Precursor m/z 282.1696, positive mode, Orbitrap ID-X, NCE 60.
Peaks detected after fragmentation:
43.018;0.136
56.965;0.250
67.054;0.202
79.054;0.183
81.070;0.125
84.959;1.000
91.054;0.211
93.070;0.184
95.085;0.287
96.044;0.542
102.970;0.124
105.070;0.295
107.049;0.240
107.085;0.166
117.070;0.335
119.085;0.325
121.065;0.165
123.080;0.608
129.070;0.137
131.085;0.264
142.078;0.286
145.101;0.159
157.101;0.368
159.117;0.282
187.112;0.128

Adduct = [M+H]+
Neutral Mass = 281.1627
Precursor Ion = C15H24NO4+
Fragments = 159.117 C12H15+; 157.101 C12H13+; 123.080 C8H11O+; 119.085 C9H11+; 117.070 C9H9+; 105.070 C8H9+; 96.044 C5H6NO+; 95.085 C7H11+
Formula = C15H23NO4
Rdbe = 5
Class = Lipids and lipid-like molecules > Fatty Acyls > Fatty acids and conjugates
Groups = carboxylic acid; amide; ketone
Smiles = CC1CC(=CCC(CC(N)=O)CC(=O)O)C(=O)C(C)C1
Name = Secocycloheximide A
